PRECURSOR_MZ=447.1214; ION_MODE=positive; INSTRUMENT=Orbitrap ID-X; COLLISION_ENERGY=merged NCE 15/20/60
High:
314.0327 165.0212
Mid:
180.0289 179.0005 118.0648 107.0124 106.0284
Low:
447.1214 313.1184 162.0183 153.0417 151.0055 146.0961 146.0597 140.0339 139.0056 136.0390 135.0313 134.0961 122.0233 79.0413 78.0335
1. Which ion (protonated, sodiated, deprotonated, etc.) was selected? [M+H]+
2. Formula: C24H19ClN4O3
3. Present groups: amide; benzene ring; pyridine; aryl chloride
4. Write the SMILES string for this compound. C1CCc2ccccc2N1C(=O)Cn1cccc(-c2nc(-c3ccc(Cl)cc3)no2)c1=O
